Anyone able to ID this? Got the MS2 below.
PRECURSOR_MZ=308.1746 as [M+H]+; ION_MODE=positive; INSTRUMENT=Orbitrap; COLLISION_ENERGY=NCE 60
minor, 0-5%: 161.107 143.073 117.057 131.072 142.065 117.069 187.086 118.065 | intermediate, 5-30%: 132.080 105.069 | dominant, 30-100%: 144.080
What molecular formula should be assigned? C19H21N3O. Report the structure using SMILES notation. CC(NC(=O)N1CCC2Cc3ncccc3C21)c1ccccc1.
